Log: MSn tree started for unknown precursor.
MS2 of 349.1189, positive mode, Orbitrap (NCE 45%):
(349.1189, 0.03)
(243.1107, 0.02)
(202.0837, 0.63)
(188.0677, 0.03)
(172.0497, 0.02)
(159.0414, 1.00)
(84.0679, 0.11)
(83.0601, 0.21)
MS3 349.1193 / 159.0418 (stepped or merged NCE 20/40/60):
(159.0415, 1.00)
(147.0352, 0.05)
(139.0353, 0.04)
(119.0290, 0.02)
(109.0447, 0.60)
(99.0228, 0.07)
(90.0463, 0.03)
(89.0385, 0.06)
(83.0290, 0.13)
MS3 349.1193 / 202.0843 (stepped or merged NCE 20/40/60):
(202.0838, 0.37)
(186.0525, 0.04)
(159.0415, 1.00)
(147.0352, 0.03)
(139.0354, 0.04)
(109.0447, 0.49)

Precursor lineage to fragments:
C15H20F3N2O2S+, minus C7H14N2O2S gives C8H6F3+
C15H20F3N2O2S+, minus C5H9NO2S gives C10H11F3N+
{"adduct": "[M+H]+", "formula": "C15H19F3N2O2S", "smiles": "O=S(=O)(C1CC1)N1CCN(Cc2cccc(C(F)(F)F)c2)CC1"}
